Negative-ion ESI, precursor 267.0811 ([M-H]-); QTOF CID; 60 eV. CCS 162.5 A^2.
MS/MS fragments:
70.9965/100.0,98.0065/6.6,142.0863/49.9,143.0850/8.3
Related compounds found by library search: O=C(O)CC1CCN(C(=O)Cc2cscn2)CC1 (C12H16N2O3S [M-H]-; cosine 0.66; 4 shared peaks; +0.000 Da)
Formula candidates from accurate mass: C12H16N2O3S (+0.8 ppm), C10H18F2N2S2 (+1.6 ppm), C13H17O4P (+7.2 ppm), C12H16F4S (-9.4 ppm); 30 CHNOPSFCl formulas within 10 ppm
What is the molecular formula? C12H16N2O3S
Q: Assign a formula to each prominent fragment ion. 142.0863 C7H12NO2-; 98.0065 C4H4NS-
State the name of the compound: 2-{1-[2-(1,3-thiazol-4-yl)acetyl]piperidin-2-yl}acetic acid
2D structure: O=C(O)CC1CCCCN1C(=O)Cc1cscn1
